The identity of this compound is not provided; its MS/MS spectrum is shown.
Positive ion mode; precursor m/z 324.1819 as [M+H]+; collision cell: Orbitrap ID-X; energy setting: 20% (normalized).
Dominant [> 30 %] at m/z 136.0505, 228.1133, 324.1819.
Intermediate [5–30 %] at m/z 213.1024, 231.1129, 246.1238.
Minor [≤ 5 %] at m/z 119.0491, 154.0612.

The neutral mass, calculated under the [M+H]+ assumption, is 324.1819 - 1.0073 = 323.1746 Da.
Mass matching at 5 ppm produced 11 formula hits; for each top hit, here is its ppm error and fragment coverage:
C18H21N5O 0.0 ppm, 76%
C10H22F5N5O +0.5 ppm, 25%
C10H23ClFN9 -0.8 ppm, 46%
C10H25N7O3S +2.1 ppm, 46%
C15H22FN5O2 -3.5 ppm, 54%
Assigned: C18H21N5O; ppm error 0.0; rings + double bonds 11.
Annotated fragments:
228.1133 C13H14N3O+, loss of C5H8N2
213.1024 C13H13N2O+, loss of C5H9N3
136.0505 C6H6N3O+, loss of C12H16N2
119.0491 C8H7O+, loss of C10H15N5
Fragments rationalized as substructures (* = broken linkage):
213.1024 *C(=O)c1cccc(Cn2nc(C)cc2C)c1
136.0505 *C(=O)Nc1c(C)n[nH]c1C
119.0491 *Cc1cccc(C(*)=O)c1
We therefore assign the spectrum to Cc1cc(C)n(Cc2cccc(C(=O)Nc3c(C)n[nH]c3C)c2)n1, a compound of formula C18H21N5O.
